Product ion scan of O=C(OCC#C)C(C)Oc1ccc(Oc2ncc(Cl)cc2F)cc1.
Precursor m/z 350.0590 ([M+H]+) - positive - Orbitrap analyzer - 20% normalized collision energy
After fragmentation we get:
major (>30%): 266.038
moderate (5-30%): 91.054, 238.043
minor (<5%): 350.059
